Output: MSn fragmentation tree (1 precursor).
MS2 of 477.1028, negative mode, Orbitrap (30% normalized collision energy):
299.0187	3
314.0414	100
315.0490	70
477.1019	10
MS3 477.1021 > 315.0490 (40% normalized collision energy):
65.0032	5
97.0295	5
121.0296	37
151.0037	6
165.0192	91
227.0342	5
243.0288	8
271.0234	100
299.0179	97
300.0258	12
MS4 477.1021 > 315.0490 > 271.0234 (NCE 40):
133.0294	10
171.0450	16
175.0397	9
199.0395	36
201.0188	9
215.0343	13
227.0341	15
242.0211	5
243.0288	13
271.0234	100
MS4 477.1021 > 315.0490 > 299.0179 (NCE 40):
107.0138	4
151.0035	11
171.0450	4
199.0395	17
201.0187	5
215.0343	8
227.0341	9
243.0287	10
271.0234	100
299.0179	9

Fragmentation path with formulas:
C22H21O12- -(C6H10O5)-> C16H11O7- -(C2H4O)-> C14H7O6-
C22H21O12- -(C6H10O5)-> C16H11O7- -(CH4)-> C15H7O7-
{"adduct": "[M-H]-", "formula": "C22H22O12", "np_class": "Shikimates and Phenylpropanoids; Flavonoids; Flavonols", "smiles": "COc1cc(O)c2c(=O)c(OC3OC(CO)C(O)C(O)C3O)c(-c3ccc(O)c(O)c3)oc2c1", "name": "Rhamnetin 3-O-"}
